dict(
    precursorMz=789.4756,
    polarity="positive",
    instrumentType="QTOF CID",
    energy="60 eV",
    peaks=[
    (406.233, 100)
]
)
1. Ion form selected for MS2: [2M+Na]+
2. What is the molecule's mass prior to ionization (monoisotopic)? 383.2434
3. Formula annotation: C20H29N7O
